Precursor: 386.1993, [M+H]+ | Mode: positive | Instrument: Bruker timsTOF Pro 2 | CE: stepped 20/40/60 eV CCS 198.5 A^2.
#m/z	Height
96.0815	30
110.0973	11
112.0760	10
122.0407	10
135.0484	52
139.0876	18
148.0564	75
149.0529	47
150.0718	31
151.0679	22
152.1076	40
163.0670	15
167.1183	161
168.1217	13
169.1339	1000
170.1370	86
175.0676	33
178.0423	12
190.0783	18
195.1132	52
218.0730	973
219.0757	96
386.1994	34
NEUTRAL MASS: 385.1914
CANDIDATE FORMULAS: C20H24FN5O2 (+1.6 ppm), C16H30ClF2N3O3 (-6.1 ppm), C16H35NO5S2 (-9.5 ppm); 57 CHNOPSFCl formulas within 10 ppm
FORMULA: C20H24FN5O2
FRAGMENTS: 218.0730 C11H9FN3O+; 195.1132 C10H15N2O2+; 175.0676 C10H8FN2+; 169.1339 C9H17N2O+; 167.1183 C9H15N2O+
SMILES: c1(F)cccc(-n2nc(NC(=O)N3CCC4(CCN(C)C4=O)CC3)cc2C)c1
